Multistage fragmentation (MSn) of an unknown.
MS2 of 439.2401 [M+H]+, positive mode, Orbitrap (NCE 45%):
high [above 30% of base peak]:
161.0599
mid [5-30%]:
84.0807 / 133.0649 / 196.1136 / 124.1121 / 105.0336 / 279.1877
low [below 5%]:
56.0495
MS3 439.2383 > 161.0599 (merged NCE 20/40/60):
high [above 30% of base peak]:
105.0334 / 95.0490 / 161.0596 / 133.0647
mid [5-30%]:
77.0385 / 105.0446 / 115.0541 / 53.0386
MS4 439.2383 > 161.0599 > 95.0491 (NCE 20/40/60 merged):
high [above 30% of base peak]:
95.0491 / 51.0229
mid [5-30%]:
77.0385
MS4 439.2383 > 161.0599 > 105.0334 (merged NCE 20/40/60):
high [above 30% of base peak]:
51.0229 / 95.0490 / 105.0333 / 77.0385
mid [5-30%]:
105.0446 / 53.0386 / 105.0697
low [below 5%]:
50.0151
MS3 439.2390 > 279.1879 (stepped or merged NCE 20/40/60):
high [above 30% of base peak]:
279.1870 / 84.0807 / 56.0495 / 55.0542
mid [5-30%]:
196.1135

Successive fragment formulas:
C26H32FN2O3+ -(C16H23FN2O)-> C10H9O2+ -(C4H2O)-> C6H7O+
C26H32FN2O3+ -(C16H23FN2O)-> C10H9O2+ -(C3H4O)-> C7H5O+
C26H32FN2O3+ -(C10H8O2)-> C16H24FN2O+
FORMULA: C26H31FN2O3
SMILES: c1ccc(C(=O)CCC(=O)N2CCC(N3CCC(Oc4ccccc4F)CC3)CC2)cc1
